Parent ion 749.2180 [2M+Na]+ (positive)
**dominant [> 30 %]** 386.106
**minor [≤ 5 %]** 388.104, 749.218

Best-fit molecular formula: C18H21NO5S. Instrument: Bruker timsTOF Pro 2. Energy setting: stepped 20/40/60 eV. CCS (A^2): 261.4.
